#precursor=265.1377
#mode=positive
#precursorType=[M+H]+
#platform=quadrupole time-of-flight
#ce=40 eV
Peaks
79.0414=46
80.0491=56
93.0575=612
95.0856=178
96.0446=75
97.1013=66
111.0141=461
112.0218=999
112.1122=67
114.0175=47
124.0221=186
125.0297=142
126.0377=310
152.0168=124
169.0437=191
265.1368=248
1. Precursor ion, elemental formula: C14H21N2OS+
2. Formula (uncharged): C14H20N2OS
3. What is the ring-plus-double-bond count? 6
4. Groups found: amide, thioether, pyridine
5. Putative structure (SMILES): O=C(CSc1ccncc1)NC1CCCCCC1
